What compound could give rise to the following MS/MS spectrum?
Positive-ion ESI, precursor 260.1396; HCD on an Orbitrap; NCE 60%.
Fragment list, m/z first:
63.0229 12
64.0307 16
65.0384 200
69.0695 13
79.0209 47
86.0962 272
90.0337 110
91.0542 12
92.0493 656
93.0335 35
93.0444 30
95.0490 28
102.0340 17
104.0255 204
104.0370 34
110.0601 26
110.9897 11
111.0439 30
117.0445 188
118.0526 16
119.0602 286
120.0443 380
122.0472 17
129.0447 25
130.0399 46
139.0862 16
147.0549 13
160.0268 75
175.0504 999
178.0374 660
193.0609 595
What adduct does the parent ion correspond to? [M+H]+. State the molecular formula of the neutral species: C14H17N3O2. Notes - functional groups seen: amide, methoxy, benzene ring, piperidine, pyrazole. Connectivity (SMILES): COc1cccc2c(C(=O)N3CCCCC3)n[nH]c12.
